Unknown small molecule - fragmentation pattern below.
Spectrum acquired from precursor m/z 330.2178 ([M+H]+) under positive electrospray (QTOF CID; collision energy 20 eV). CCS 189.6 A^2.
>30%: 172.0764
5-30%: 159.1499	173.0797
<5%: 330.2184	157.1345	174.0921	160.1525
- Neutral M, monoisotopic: 329.2103
- Precursor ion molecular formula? C19H28N3O2+
- Note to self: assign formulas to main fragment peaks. 172.0764 C11H10NO+, 159.1499 C8H19N2O+
- Loss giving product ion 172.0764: C8H18N2O
- Top-ranked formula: C19H27N3O2
- Structure, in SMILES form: CCC(O)CN1CCN(Cc2ccc(O)c3nc(C)ccc23)CC1
